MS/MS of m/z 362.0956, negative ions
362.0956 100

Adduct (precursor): [M+Cl]-. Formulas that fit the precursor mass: C14H19ClFN5O (-0.1 ppm), C14H27ClFNS2 (+1.4 ppm), C13H26ClNO4S (-2.8 ppm), C14H21N3O4S (+2.8 ppm), C13H23ClFNO5 (+4.0 ppm); 27 CHNOPSFCl formulas within 5 ppm. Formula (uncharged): C14H21N3O4S. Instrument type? Orbitrap ID-X. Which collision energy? NCE 15%.
